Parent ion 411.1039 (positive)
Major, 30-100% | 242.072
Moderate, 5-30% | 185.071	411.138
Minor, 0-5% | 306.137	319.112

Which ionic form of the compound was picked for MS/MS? [M+H]+. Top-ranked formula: C18H22N2O5S2. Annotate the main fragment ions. 242.072 C10H14N2O3S+. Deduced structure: c1(C)cc(C)ccc1S(=O)(=O)Nc1cc(N2CCCS2(=O)=O)ccc1OC. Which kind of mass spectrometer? Orbitrap ID-X. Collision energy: NCE 20.
